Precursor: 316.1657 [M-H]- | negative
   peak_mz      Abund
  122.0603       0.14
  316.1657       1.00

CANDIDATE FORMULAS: C12H23F4N3O2 (+1.1 ppm), C15H25F2N3S (-2.4 ppm), C17H23N3O3 (-3.0 ppm), C9H25ClFN7O2 (-3.9 ppm); 12 CHNOPSFCl formulas within 5 ppm
FORMULA: C17H23N3O3
PRECURSOR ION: C17H22N3O3-
GROUPS: amide; phenol; urea; benzene ring; piperidine
SMILES: O=C(NCc1cccc(O)c1)NC1CCN(C(=O)C2CC2)CC1
INSTRUMENT: Orbitrap ID-X
COLLISION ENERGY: NCE 20%
